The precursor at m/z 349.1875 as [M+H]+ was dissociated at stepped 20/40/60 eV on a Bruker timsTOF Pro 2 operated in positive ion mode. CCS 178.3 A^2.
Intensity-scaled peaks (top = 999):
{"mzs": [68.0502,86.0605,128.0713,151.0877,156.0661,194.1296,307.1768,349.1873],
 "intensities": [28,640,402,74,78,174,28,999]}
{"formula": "C17H24N4O4", "smiles": "COc1ccnc(N2CCN(C(=O)C3CC(O)CN3C(C)=O)CC2)c1"}
